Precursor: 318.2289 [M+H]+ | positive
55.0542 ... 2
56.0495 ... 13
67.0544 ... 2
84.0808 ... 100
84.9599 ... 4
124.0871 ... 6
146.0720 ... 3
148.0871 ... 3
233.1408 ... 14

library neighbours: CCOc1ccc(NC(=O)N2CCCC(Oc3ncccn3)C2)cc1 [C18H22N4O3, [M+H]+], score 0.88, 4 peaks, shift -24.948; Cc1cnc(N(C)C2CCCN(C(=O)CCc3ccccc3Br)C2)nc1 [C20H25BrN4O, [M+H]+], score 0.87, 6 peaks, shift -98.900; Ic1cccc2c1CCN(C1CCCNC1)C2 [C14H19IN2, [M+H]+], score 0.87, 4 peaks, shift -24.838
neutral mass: 317.2216
formula: C17H27N5O
fragments: 233.1408 C12H17N4O+; 124.0871 C6H10N3+; 84.0808 C5H10N+; 56.0495 C3H6N+
diagnostic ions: 84.0808 = tetrahydropyridinium (piperidine type)
smiles: c1(C)cnc(N(C)C2CCCN(C(=O)NC3CCCC3)C2)nc1
instrument: Orbitrap ID-X
collision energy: NCE 60%
